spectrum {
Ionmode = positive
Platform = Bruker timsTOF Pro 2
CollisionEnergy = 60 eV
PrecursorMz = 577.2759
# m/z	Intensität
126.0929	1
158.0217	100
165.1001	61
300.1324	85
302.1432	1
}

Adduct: [2M+Na]+
Neutral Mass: 277.1426
Formula: C14H19N3O3
Fragments: 300.1324 C14H19N3NaO3+; 165.1001 C7H14N2NaO+; 158.0217 C7H5NNaO2+
Smiles: Cc1ccc(C(=O)NC(C)CN2CCCC2=O)c(=O)[nH]1
